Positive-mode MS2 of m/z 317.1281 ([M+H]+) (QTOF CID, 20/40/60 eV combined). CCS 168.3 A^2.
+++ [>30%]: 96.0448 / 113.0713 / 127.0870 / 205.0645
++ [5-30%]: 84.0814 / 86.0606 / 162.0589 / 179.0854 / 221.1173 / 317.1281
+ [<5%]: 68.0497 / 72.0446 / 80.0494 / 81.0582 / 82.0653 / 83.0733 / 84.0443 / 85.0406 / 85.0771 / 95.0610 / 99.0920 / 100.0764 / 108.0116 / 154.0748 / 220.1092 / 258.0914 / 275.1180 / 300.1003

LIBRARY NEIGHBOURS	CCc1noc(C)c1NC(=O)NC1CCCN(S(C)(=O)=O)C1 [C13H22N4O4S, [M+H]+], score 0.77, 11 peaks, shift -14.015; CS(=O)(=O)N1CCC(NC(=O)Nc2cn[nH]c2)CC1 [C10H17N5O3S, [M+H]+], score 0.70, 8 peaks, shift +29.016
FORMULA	C12H20N4O4S
RDBE	5
SMILES	Cc1noc(C)c1NC(=O)NCC1CCCN1S(C)(=O)=O
